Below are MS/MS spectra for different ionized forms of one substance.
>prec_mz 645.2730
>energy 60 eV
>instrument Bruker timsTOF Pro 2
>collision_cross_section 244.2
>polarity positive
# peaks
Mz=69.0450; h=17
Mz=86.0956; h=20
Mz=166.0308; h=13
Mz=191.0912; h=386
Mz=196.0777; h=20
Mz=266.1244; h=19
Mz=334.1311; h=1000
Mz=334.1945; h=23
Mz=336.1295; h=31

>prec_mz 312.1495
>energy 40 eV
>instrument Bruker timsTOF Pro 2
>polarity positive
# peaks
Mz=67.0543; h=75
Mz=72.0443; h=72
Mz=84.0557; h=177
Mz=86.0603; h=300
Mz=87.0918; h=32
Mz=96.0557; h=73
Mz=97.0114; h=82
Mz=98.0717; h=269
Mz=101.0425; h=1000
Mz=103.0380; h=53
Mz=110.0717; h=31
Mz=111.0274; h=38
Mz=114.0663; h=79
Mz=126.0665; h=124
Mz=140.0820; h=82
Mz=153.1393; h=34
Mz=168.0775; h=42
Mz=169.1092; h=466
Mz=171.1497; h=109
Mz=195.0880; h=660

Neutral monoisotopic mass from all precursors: 311.1419 from 645.2730 as [2M+Na]+, 311.1422 from 312.1495 as [M+H]+.
{"formula": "C13H21N5O2S", "fragments": "from the [2M+Na]+ precursor, 334.1311 C13H21N5NaO2S+; 191.0912 C7H12N4NaO+", "smiles": "N1(C(=O)NCC2CCCS2)CCOC(c2nncn2C)C1"}
